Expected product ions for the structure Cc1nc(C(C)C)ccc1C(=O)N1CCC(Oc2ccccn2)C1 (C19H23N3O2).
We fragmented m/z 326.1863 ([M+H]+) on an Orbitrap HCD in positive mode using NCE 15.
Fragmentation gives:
<peaks>
#1 162.0914=236
#2 231.1495=99
#3 326.1866=1000
</peaks>
